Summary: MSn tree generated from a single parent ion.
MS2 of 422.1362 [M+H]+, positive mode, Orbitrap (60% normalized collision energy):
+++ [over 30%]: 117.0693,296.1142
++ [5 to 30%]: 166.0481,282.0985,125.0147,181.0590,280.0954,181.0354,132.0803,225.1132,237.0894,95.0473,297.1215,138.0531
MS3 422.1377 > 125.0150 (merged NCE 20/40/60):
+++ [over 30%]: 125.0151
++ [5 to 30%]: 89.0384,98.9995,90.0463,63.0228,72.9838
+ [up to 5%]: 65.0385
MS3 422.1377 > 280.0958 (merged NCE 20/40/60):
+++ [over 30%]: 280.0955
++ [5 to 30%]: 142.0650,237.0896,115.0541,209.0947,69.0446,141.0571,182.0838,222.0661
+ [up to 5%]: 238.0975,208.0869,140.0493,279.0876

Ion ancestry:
C22H21ClN5O2+ -(C15H15N5O2)-> C7H6Cl+
- Elemental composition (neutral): C22H20ClN5O2
- Structure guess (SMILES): Cn1c(=O)[nH]c(=O)c2c1nc(N1CCc3ccccc3C1)n2Cc1ccccc1Cl
